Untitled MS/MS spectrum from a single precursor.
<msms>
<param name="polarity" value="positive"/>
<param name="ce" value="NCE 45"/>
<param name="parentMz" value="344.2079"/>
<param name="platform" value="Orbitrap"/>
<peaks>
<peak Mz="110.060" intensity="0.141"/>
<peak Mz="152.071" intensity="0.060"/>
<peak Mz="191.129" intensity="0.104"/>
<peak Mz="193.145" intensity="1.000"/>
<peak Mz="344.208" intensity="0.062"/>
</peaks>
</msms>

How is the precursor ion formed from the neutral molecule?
[M+H]+
What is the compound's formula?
C18H25N5O2
Q: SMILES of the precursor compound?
n1oc(C)c(CCC(=O)N2CCC(c3nc(C4CC4)n[nH]3)CC2)c1C
What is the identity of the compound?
1-[4-(5-CYCLOPROPYL-4H-1,2,4-TRIAZOL-3-YL)PIPERIDIN-1-YL]-3-(3,5-DIMETHYL-1,2-OXAZOL-4-YL)PROPAN-1-ONE
